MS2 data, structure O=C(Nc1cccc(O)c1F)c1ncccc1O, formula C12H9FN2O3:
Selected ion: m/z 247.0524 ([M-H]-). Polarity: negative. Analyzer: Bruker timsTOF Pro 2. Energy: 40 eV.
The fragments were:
78.035 [80] C5H4N-, 94.029 [49] C5H4NO-, 106.029 [61] C6H4NO-, 119.024 [315] C6H3N2O-, 126.036 [1000] C6H5FNO-, 134.024 [220] C7H4NO2-, 146.025 [26], 152.016 [63] C7H3FNO2-, 171.055 [69], 183.057 [98], 199.048 [36], 227.046 [58] C12H7N2O3-
